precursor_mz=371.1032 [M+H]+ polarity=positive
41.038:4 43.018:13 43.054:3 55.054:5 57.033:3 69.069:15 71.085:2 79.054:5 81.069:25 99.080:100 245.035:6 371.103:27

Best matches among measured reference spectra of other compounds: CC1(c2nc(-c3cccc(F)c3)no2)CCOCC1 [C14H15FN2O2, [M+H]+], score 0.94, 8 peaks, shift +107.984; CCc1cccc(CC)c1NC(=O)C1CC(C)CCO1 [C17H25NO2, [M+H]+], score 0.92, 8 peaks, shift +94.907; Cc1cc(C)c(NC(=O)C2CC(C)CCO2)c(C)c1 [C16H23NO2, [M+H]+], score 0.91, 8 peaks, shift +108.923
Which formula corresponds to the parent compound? C17H17F3N2O2S
RDBE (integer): 9
Canonical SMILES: CC1(C(=O)Nc2nc(-c3cccc(C(F)(F)F)c3)cs2)CCOCC1
Instrument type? Orbitrap ID-X
Collision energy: merged NCE 20/30/60
